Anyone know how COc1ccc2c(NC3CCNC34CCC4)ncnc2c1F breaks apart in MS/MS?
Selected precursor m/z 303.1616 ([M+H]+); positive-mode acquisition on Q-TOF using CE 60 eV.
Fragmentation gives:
| m/e | abundance |
| ---: | ---: |
| 82.0651 | 600 |
| 110.0967 | 237 |
| 124.0435 | 145 |
| 151.0548 | 1000 |
| 162.0226 | 150 |
| 177.0469 | 332 |
| 179.0494 | 548 |
| 194.0729 | 270 |
CCS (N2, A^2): 170.0
